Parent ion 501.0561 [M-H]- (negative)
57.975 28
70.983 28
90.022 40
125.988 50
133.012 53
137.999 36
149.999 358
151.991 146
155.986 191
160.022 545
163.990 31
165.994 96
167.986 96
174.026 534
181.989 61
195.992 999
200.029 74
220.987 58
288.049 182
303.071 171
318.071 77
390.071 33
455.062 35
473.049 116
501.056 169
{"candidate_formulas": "C16H19ClF3N4O7P (+0.4 ppm), C17H21Cl2N8O2PS (+2.2 ppm), C25H5F3N10 (-3.4 ppm), C24H15ClN6O3S (+3.8 ppm); 301 CHNOPSFCl formulas within 5 ppm", "formula": "C24H15ClN6O3S", "smiles": "[nH]1c(-c2ccccc2)c(N=Nc2ccc(Cl)c([N+](=O)[O-])c2)c(=O)n1-c1nc(-c2ccccc2)cs1", "instrument": "Orbitrap ID-X", "collision_energy": "45% (normalized)"}
